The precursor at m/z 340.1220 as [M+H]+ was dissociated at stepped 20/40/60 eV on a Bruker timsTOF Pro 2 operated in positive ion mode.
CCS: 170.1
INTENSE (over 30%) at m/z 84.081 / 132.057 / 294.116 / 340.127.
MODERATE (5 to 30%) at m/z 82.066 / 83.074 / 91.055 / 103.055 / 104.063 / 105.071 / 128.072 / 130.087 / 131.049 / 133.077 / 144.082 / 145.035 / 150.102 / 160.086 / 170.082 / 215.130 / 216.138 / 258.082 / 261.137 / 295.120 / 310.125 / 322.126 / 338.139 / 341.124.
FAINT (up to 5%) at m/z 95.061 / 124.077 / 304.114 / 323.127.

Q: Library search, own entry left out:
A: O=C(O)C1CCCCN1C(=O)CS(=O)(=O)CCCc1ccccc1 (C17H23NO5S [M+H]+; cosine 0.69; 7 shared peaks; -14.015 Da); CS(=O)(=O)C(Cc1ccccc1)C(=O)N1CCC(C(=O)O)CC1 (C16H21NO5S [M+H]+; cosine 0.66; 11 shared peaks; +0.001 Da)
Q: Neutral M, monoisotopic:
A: 339.1140
Q: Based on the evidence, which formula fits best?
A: C16H21NO5S
Q: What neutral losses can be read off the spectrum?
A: CH2O2 (formic acid (or H2O + CO)) to 294.116
Q: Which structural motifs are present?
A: carboxylic acid; amide; sulfone; benzene ring; pyrrolidine
Q: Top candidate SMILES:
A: CC1(C(=O)O)CCN(C(=O)C(Cc2ccccc2)S(C)(=O)=O)C1
